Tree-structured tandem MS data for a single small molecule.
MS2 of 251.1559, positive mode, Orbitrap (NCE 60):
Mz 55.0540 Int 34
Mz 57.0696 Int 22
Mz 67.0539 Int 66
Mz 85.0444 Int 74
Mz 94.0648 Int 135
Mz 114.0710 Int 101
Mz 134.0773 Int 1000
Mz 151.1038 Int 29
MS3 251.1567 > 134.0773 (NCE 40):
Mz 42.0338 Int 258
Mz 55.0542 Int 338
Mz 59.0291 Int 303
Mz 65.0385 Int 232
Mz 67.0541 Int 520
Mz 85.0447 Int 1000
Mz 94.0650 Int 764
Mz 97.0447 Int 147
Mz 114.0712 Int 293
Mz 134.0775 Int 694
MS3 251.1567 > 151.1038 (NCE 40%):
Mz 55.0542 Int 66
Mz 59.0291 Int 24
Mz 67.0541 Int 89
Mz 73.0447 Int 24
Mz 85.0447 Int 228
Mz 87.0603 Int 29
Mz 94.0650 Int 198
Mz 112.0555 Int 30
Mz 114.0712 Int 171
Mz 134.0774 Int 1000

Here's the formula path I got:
C11H21F2N2O2+ -(C5H11NO2)-> C6H10F2N+
C11H21F2N2O2+ -(C5H8O2)-> C6H13F2N2+
By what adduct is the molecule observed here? [M+H]+. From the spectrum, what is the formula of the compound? C11H20F2N2O2. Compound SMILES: CC(C)(C)OC(=O)NCC1CCC(F)(F)CN1.
